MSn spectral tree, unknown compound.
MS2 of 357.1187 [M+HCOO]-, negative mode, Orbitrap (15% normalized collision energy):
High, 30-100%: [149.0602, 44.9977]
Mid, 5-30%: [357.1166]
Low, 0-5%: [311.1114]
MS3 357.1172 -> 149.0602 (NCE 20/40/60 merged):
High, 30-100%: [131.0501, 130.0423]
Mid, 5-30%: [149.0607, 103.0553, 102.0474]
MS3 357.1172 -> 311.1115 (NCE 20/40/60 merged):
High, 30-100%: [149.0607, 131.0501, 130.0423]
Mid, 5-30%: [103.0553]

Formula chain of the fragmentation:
C16H21O9- -(C7H12O7)-> C9H9O2-
C16H21O9- -(CH2O2)-> C15H19O7-
Write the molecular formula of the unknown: C15H20O7
Superclass/class: Carbohydrates and carbohydrate conjugates
Structure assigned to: p-Coumaryl alcohol 4-O-glucoside
Tentative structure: OCC=Cc1ccc(OC2OC(CO)C(O)C(O)C2O)cc1
